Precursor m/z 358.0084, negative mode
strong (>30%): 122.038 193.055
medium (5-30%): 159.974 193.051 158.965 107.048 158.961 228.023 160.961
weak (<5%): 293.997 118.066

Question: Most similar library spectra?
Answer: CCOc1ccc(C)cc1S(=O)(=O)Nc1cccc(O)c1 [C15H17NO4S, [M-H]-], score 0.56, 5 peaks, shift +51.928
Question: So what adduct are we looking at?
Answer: [M-H]-
Question: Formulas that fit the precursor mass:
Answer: C15H15Cl2NO3S (+2.0 ppm), C10H13Cl2F2N5OS (-8.1 ppm), C14H12ClFNO5P (+8.7 ppm); 141 CHNOPSFCl formulas within 10 ppm
Question: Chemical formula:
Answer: C15H15Cl2NO3S
Question: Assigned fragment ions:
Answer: 293.997 C13H9ClNO3S-, 159.974 C6H4Cl2N-
Question: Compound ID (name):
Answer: N-(2,5-dichlorophenyl)-2-ethoxy-5-methylbenzene-1-sulfonamide
Question: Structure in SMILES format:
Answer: CCOc1ccc(C)cc1S(=O)(=O)Nc1cc(Cl)ccc1Cl
Question: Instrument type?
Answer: Bruker timsTOF Pro 2
Question: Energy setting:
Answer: 60 eV
Question: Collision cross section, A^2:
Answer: 174.6
